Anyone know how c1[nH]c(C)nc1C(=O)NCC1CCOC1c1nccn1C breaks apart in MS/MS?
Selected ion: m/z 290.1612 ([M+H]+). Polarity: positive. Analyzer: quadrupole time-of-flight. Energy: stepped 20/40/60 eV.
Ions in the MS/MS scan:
107.061|0.10 (C6H7N2+),109.040|0.65 (C5H5N2O+),122.084|0.12 (C7H10N2+),123.092|0.14 (C7H11N2+),133.077|0.09 (C8H9N2+),134.084|0.08 (C8H10N2+),135.092|0.19 (C8H11N2+),153.103|1.00 (C8H13N2O+),165.103|0.25 (C9H13N2O+),290.162|0.61 (C14H20N5O2+)
Collision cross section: 168.2
